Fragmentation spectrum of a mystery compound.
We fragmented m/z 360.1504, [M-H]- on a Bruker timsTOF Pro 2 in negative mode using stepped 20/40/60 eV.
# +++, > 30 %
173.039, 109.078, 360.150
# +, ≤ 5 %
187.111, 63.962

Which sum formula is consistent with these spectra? C17H23N5O2S
Structure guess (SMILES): CCCn1cnc(S(=O)(=O)Nc2ccc3[nH]c(C(C)(C)C)nc3c2)c1
Library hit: N-(2-tert-butyl-1H-1,3-benzodiazol-5-yl)-1-propyl-1H-imidazole-4-sulfonamide
